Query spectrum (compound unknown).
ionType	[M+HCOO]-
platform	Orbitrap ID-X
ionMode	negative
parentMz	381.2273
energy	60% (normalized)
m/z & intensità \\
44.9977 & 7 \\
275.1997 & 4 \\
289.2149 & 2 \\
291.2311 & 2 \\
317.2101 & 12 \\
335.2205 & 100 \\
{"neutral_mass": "336.2301", "precursor_ion": "C21H33O6-", "fragments": "335.2205 C20H31O4-, 317.2101 C20H29O3-, 275.1997 C18H27O2-, 44.9977 CHO2-", "neutral_losses": "CH2O2 (formic acid from the adduct) to 335.2205", "formula": "C20H32O4", "rdbe": "5", "class": "Lipids and lipid-like molecules > Prenol lipids > Diterpenoids", "groups": "carboxylic acid", "smiles": "C=C1CCC2C(C)(C(=O)O)CCCC2(C)C1CCC(C)CC(=O)O", "name": "Dihydroagathic acid", "reported_from": "Pinus sylvestris, Pinus merkusii, Pinus nigra, Juniperus formosana and 6 more"}
